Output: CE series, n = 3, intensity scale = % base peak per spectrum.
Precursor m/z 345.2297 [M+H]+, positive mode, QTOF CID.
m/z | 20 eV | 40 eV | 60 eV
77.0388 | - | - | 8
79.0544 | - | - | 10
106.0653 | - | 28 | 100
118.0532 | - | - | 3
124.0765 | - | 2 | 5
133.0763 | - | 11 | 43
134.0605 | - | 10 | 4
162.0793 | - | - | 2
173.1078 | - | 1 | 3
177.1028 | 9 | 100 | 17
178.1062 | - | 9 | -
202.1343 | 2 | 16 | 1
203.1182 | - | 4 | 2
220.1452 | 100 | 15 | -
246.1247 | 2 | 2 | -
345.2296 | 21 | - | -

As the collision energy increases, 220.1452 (C12H18N3O+) gives way to 106.0653 (C7H8N+) as the dominant ion.
Q: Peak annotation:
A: 220.1452 C12H18N3O+, 202.1343 C12H16N3+, 177.1028 C10H13N2O+, 133.0763 C8H9N2+, 106.0653 C7H8N+, 79.0544 C6H7+
Q: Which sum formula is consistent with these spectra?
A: C19H28N4O2
Q: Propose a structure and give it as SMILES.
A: CCc1ccnc(C(=O)N2CCN(C(=O)NC3CCCCC3)CC2)c1
